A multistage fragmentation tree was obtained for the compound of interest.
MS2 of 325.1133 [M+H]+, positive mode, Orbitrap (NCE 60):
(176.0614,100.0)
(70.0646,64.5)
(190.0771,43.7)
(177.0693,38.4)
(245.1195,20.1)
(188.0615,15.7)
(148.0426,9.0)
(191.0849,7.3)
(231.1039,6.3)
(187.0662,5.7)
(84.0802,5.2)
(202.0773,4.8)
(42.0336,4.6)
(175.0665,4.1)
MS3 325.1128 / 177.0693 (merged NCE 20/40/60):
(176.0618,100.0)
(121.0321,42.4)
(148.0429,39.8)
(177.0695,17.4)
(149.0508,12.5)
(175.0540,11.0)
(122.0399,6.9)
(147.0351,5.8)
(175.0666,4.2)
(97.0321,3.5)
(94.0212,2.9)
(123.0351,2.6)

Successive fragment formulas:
C14H18FN4O2S+, minus C8H5FN2 gives C6H13N2O2S+
Neutral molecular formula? C14H17FN4O2S
Putative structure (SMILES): CN(C1CCN(c2ncnc3ccc(F)cc23)C1)S(C)(=O)=O
Any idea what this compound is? N-[1-(6-fluoroquinazolin-4-yl)pyrrolidin-3-yl]-N-methylmethanesulfonamide
